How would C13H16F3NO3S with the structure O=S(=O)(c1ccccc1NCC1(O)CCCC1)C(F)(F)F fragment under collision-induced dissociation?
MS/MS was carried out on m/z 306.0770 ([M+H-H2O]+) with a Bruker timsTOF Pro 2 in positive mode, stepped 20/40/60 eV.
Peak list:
<pre>
306.078  100%
132.081  47%
81.070  43%
238.015  43%
104.050  37%
105.057  25%
144.081  24%
130.066  22%
</pre>
Collision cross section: 159.2
